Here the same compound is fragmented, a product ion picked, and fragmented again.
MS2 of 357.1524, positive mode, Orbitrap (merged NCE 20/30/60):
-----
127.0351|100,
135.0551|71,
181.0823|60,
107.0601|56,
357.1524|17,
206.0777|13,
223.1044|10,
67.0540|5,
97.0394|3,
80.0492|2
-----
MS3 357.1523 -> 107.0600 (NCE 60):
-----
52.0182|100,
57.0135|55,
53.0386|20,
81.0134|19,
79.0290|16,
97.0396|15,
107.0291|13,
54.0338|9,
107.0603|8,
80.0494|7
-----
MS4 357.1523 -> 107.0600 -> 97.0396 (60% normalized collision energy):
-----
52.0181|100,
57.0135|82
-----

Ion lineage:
C19H19F2N4O+ -(C13H12F2N2O)-> C6H7N2+
{"adduct": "[M+H]+", "formula": "C19H18F2N4O", "smiles": "Fc1ccc(C2(c3noc(CCc4cnccn4)n3)CCCC2)c(F)c1"}
